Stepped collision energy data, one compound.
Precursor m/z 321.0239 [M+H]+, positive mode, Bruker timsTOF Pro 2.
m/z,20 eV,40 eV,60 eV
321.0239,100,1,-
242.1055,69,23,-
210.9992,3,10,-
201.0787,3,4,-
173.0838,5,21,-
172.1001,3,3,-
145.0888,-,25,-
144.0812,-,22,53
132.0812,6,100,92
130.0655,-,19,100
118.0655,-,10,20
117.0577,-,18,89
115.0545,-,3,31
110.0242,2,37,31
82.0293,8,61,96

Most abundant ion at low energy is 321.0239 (C14H14BrN2O2+); at high energy it is 130.0655 (C9H8N+).
Formula: C14H13BrN2O2
Smiles: Cc1cc(C(=O)N2CCCc3cc(Br)ccc32)on1
